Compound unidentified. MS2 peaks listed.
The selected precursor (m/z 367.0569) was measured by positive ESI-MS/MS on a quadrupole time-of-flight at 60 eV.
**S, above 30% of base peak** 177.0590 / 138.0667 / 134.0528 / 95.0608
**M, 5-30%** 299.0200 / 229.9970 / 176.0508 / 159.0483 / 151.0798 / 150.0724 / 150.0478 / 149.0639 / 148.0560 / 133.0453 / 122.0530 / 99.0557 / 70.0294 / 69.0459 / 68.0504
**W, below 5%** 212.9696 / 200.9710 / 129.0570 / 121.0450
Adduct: [M+H]+
Formula: C15H16BrFN4O
Smiles: O=C(NCCn1cccn1)N1CCc2c(Br)ccc(F)c2C1
Name: 5-bromo-8-fluoro-N-[2-(1H-pyrazol-1-yl)ethyl]-1,2,3,4-tetrahydroisoquinoline-2-carboxamide
